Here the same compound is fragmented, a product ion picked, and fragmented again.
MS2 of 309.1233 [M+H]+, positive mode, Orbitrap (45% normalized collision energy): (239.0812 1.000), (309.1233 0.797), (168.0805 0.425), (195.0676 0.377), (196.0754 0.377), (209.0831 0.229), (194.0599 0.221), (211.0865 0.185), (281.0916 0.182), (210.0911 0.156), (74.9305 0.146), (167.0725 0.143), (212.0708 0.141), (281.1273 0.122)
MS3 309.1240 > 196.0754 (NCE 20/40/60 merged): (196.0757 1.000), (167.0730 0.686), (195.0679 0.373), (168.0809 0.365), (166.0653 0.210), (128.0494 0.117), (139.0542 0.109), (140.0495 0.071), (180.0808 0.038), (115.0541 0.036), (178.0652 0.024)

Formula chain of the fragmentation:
C18H17N2O3+ -(C5H7NO2)-> C13H10NO+
1. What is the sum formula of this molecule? C18H16N2O3
2. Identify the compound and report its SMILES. O=C(NC1CCOC1)c1cc(-c2ccco2)nc2ccccc12
